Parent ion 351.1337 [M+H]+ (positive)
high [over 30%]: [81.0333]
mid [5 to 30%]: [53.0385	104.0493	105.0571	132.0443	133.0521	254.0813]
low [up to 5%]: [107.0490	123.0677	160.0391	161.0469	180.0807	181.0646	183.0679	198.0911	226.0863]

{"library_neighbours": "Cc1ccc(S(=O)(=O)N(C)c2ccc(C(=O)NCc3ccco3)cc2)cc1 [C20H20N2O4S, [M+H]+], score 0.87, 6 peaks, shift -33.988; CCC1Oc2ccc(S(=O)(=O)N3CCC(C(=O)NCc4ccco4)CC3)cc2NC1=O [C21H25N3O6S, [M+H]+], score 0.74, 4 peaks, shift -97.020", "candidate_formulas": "C20H18N2O4 (-0.7 ppm), C17H22ClF3O2 (+1.1 ppm), C20H24ClFS (-2.0 ppm), C20H21ClF2O (+4.4 ppm); 41 CHNOPSFCl formulas within 5 ppm", "formula": "C20H18N2O4", "precursor_ion": "C20H19N2O4+", "fragments": "254.0813 C15H12NO3+, 133.0521 C8H7NO+, 105.0571 C7H7N+, 81.0333 C5H5O+, 53.0385 C4H5+", "smiles": "O=C(COc1ccccc1)Nc1cccc(C(=O)NCc2ccco2)c1", "instrument": "Orbitrap ID-X", "collision_energy": "NCE 60%"}
